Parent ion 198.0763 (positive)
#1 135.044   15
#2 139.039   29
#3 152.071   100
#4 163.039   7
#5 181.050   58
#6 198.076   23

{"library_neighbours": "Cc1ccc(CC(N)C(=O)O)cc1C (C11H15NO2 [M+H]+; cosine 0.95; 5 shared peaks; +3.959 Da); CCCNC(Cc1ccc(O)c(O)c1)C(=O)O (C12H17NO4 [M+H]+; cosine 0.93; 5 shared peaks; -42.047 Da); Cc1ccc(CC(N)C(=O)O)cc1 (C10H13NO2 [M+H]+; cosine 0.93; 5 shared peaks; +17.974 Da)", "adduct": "[M+H]+", "candidate_formulas": "C9H11NO4 (+1.1 ppm), C7H13F2NOS (+2.2 ppm), C6H12FNO5 (-4.7 ppm)", "formula": "C9H11NO4", "precursor_ion": "C9H12NO4+", "smiles": "NC(Cc1ccc(O)c(O)c1)C(=O)O", "name": "Dl-dopa", "reported_from": "Mucuna pruriens, Vicia faba, among others", "instrument": "Orbitrap ID-X", "collision_energy": "NCE 15%"}
